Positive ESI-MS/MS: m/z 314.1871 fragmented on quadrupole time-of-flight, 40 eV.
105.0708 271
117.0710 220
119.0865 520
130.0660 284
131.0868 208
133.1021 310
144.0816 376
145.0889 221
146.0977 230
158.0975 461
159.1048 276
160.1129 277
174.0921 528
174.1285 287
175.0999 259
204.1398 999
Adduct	[M+H]+
Candidate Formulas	C11H23N9S (+0.4 ppm), C13H26F3N3S (-0.4 ppm), C18H23N3O2 (+2.5 ppm); 25 CHNOPSFCl formulas within 10 ppm
Formula	C18H23N3O2
Precursor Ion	C18H24N3O2+
Rdbe	9
Groups	tertiary amine; benzene ring; morpholine
Smiles	CCc1ccc(C2CN(Cc3noc(C4CC4)n3)CCO2)cc1
